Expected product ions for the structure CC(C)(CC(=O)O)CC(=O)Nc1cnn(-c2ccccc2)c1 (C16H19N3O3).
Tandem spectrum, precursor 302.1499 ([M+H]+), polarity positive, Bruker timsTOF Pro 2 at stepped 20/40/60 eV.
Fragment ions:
S above 30% of base peak: 160.0875	302.1502
M 5-30%: 73.0648	83.0491	104.0496	106.0654	115.0754	116.0495	133.0763	158.0719	284.1393
Ion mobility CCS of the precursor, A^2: 176.1
